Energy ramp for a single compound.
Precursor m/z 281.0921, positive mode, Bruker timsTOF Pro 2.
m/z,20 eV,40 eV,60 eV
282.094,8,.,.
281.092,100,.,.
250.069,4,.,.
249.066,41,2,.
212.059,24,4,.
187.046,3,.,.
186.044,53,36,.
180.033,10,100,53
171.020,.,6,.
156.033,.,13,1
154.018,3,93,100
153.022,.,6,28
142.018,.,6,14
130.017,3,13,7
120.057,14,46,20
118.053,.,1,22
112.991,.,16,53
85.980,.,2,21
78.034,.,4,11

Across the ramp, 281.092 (C11H14ClN6O+) is the base peak at the low end and 154.018 (C6H5ClN3+) at the high end.
How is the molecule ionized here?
[M+H]+
Give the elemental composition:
C11H13ClN6O
Connectivity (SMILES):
COC1CC(c2ncn[nH]2)N(c2ncc(Cl)cn2)C1
